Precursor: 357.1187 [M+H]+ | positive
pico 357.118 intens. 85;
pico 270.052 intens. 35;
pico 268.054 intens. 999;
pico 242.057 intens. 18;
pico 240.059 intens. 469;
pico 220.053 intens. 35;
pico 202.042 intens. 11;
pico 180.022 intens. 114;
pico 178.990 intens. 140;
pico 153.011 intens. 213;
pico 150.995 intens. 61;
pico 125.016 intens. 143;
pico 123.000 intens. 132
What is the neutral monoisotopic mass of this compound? 356.1103. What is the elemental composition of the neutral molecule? C17H19ClF2N2O2. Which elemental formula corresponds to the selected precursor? C17H20ClF2N2O2+. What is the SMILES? O=C(Cc1c(Cl)cccc1C(=O)N1CCC(F)C1)N1CCC(F)C1. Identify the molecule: 2-{2-chloro-6-[(3R)-3-fluoropyrrolidine-1-carbonyl]phenyl}-1-[(3R)-3-fluoropyrrolidin-1-yl]ethan-1-one. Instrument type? Bruker timsTOF Pro 2. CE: 20/40/60 eV combined.
